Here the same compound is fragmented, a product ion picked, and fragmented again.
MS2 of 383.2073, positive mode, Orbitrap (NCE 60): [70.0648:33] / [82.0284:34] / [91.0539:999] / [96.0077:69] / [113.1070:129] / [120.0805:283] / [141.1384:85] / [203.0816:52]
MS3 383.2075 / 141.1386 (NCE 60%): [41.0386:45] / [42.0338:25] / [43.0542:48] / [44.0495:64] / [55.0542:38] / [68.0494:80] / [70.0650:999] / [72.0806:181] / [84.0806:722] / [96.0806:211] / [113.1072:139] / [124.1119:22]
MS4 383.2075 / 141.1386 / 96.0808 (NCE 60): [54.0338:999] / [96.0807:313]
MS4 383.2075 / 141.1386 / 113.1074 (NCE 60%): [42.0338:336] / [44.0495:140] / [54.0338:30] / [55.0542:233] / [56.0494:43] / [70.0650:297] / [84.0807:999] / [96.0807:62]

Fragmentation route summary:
C21H27N4O3+, minus C13H10N2O3 gives C8H17N2+, minus C2H7N gives C6H10N+
C21H27N4O3+, minus C13H10N2O3 gives C8H17N2+, minus C2H4 gives C6H13N2+
Fragmented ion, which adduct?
[M+H]+
Molecular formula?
C21H26N4O3
Q: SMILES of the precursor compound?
O=C(Cn1c(=O)ccn(Cc2ccccc2)c1=O)N1CCC(N2CCCC2)C1
